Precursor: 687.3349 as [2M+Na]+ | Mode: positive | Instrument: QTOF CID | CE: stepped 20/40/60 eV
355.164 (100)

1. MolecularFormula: C18H24N2O4
2. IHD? 8
